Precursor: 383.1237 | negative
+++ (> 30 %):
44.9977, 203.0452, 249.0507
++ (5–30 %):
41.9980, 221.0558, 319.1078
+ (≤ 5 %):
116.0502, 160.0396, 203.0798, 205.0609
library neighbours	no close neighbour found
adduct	[M+HCOO]-
formula	C19H18N2O4
smiles	CC(C(=O)c1ccccc1)C1(O)C(=O)N(CC(N)=O)c2ccccc21
name	2-[3-hydroxy-2-oxo-3-(1-oxo-1-phenylpropan-2-yl)-2,3-dihydro-1H-indol-1-yl]acetamide
instrument	Orbitrap ID-X
collision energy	NCE 15%
